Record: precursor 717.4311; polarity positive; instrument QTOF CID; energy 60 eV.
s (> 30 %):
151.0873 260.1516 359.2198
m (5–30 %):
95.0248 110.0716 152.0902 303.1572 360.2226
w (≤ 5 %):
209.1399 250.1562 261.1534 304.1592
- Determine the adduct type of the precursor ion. [2M+H]+
- What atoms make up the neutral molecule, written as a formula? C18H26N6O2
- Propose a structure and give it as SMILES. COC1CC(c2nnc3n2CCC3)N(C(=O)c2cnn(C(C)(C)C)c2)C1
